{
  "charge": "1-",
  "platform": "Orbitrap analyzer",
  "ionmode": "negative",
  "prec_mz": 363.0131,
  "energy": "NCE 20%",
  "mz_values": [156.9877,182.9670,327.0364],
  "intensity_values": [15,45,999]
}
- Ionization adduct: [M+Cl]-
- Which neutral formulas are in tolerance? C17H13ClN2OS (0.0 ppm), C7H17Cl2F2N4O2P (+0.8 ppm), C11H17FO6S2 (-4.1 ppm); 47 CHNOPSFCl formulas within 5 ppm
- What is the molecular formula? C17H13ClN2OS
- Deduce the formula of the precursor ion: C17H13Cl2N2OS-
- Fragment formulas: 327.0364 C17H12ClN2OS-, 182.9670 C8H4ClOS-
- Give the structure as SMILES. O=C(CSc1ccc(Cl)cc1)Nc1cccc2ncccc12
